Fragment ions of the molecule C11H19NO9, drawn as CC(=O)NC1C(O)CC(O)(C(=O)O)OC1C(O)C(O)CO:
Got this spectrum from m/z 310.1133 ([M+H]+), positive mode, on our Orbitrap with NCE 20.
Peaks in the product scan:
274.093 / 1.000
167.034 / 0.643
197.045 / 0.418
121.028 / 0.230
179.034 / 0.228
292.103 / 0.223
232.082 / 0.194
256.082 / 0.190
215.055 / 0.165
60.044 / 0.162
172.061 / 0.154
214.071 / 0.152
196.061 / 0.136
154.050 / 0.123
112.039 / 0.123
250.092 / 0.107
